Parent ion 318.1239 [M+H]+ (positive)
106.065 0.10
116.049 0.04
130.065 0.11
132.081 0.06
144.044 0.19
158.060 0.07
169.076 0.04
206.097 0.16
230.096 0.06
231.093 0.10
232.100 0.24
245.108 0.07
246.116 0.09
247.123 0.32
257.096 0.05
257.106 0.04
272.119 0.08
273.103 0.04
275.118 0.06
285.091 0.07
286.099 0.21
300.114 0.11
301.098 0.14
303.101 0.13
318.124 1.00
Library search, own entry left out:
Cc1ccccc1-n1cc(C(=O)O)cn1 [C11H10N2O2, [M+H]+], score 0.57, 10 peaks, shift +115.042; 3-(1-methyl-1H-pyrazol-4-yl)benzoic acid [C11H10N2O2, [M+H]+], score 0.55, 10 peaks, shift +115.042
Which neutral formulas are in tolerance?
C19H15N3O2 (+0.6 ppm), C14H18F3N3S (-2.3 ppm), C17H20NO3P (-4.6 ppm); 26 CHNOPSFCl formulas within 5 ppm
Proposed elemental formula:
C19H15N3O2
Report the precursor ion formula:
C19H16N3O2+
What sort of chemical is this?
N-alkylindoles
Which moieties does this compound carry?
imide; aniline nitrogen; benzene ring; indole
Structural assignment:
Cn1cc(C2=C(c3cccc(N)c3)C(=O)NC2=O)c2ccccc21
What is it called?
CP21R7
MS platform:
Orbitrap ID-X
Energy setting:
NCE 20/45/60 merged
